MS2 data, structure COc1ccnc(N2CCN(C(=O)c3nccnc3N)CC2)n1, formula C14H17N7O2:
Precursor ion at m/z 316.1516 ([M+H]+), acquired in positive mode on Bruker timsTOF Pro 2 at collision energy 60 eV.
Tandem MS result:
<peaks>
1) peak(67.030, 30) C3H3N2+
2) peak(83.061, 13) C4H7N2+
3) peak(93.046, 5) C5H5N2+
4) peak(94.041, 100) C4H4N3+
5) peak(95.061, 14) C5H7N2+
6) peak(96.045, 7) C5H6NO+
7) peak(109.041, 18) C5H5N2O+
8) peak(109.064, 4)
9) peak(121.052, 17) C5H5N4+
10) peak(124.088, 7) C6H10N3+
11) peak(137.059, 5)
12) peak(152.083, 47) C7H10N3O+
</peaks>
Collision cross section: 169.2
